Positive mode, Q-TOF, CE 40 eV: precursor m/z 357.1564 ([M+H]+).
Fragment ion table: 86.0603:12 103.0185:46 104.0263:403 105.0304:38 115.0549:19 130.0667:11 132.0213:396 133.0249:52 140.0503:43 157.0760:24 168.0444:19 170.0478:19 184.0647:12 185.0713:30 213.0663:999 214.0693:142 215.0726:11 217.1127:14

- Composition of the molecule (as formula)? C18H20N4O4
- Key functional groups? amide, benzene ring, morpholine
- What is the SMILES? CNC(=O)C1CN(C(=O)c2ccc(-c3nc(C4CC4)no3)cc2)CCO1
